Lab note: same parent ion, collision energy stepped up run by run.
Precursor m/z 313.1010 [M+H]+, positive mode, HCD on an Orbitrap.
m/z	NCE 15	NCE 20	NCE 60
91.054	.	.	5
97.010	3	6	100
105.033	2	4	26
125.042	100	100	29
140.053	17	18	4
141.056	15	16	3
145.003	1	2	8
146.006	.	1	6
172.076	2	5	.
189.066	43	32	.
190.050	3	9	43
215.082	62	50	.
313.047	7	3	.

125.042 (C7H9S+) dominates at low energy and 97.010 (C5H5S+) at high energy.
Formula	C17H16N2O2S
Smiles	c1ccsc1CC(C)NC(=O)c1cc(-c2ccccc2)on1
